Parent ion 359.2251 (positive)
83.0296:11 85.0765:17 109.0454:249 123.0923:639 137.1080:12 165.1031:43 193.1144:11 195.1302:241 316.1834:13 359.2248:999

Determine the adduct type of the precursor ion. [M+H]+
Formulas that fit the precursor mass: C22H31ClN2 (+0.7 ppm), C20H27FN4O (+2.6 ppm), C21H36Cl2 (-4.4 ppm), C16H33ClF2N2O2 (-5.7 ppm), C15H27F5N4 (+6.2 ppm); 33 CHNOPSFCl formulas within 10 ppm
Chemical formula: C20H27FN4O
Peak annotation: 195.1302 C11H16FN2+; 165.1031 C9H13N2O+; 109.0454 C7H6F+
Predicted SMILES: Cc1nn(C)c(C)c1CCC(=O)N1CCN(Cc2ccccc2F)CC1
MS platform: Bruker timsTOF Pro 2
Energy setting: 20/40/60 eV combined
CCS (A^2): 182.3
